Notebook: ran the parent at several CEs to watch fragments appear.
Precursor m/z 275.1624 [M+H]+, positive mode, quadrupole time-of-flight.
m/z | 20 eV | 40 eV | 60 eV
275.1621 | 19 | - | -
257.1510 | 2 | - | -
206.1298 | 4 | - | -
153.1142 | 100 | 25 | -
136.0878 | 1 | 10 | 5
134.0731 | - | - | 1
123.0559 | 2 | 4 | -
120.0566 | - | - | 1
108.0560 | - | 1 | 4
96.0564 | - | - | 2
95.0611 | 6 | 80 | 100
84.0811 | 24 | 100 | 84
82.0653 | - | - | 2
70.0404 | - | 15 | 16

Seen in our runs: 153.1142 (C7H13N4+) tops the low-energy scan, 95.0611 (C5H7N2+) tops the high-energy scan.
Formula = C13H18N6O
Smiles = Cn1cc(CC(=O)N2CCCCC2c2nc[nH]n2)cn1
